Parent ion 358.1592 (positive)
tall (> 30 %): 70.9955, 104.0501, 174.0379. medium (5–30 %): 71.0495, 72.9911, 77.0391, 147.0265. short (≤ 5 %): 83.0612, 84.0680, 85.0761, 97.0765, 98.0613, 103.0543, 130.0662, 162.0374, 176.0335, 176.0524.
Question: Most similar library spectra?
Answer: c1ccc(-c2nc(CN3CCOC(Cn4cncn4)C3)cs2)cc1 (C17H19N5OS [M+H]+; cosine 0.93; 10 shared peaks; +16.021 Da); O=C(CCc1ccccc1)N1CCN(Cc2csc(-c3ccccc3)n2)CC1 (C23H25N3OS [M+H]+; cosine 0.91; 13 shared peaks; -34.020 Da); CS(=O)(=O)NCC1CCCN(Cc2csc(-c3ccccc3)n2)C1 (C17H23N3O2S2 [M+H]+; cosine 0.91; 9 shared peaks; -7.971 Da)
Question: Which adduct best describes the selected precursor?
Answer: [M+H]+
Question: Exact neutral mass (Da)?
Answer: 357.1511
Question: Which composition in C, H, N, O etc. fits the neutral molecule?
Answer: C19H23N3O2S
Question: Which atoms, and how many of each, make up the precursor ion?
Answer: C19H24N3O2S+
Question: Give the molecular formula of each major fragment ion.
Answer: 174.0379 C10H8NS+; 104.0501 C7H6N+; 77.0391 C6H5+; 71.0495 C4H7O+
Question: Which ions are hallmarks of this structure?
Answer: 77.0391 = phenyl
Question: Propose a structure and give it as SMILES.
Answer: O=C(C1CCCO1)N1CCN(Cc2csc(-c3ccccc3)n2)CC1
Question: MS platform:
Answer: Bruker timsTOF Pro 2
Question: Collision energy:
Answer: 60 eV
Question: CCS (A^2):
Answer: 190.7
